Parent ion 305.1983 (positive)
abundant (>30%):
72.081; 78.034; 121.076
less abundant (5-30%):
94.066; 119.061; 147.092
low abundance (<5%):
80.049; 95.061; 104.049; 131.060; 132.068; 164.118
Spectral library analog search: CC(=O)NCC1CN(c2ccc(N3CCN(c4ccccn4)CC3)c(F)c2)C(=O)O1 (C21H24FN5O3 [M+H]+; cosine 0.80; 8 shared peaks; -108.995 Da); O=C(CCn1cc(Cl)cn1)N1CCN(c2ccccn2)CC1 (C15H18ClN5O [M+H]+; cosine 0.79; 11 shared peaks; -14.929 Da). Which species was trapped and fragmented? [M+H]+. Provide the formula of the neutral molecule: C16H24N4O2. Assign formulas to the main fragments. 121.076 C7H9N2+; 119.061 C7H7N2+; 94.066 C6H8N+; 78.034 C5H4N+; 72.081 C4H10N+. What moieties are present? amide, pyridine, piperazine. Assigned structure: CC(=O)NC(C(=O)N1CCN(c2ccccn2)CC1)C(C)C. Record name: N-{3-methyl-1-oxo-1-[4-(pyridin-2-yl)piperazin-1-yl]butan-2-yl}acetamide. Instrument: Bruker timsTOF Pro 2. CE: 60 eV. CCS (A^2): 167.3.
